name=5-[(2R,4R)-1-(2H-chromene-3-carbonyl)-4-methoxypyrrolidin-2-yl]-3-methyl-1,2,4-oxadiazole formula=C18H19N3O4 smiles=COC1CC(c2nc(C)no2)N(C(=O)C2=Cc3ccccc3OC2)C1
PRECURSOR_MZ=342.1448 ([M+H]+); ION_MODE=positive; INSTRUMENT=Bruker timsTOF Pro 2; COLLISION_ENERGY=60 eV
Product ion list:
strong (>30%): 115.0547 [C9H7+] 131.0496 [C9H7O+]
medium (5-30%): 77.0392 [C6H5+] 89.0391 [C7H5+] 103.0549 [C8H7+] 153.0705 159.0451 [C10H7O2+] 209.0603 [C14H9O2+]
Ion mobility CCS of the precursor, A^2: 179.0
